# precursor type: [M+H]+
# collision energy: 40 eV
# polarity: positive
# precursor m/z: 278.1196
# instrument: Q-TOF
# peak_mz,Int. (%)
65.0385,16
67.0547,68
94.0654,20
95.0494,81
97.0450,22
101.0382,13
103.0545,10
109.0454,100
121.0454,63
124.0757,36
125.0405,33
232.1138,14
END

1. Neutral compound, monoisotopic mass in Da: 277.1114
2. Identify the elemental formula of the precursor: C15H17FNO3+
3. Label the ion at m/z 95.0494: C6H7O+
4. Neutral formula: C15H16FNO3
5. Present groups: carboxylic acid; amide; benzene ring; aryl fluoride
6. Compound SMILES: O=C(O)C(CNC(=O)C1CC12CC2)c1ccc(F)cc1
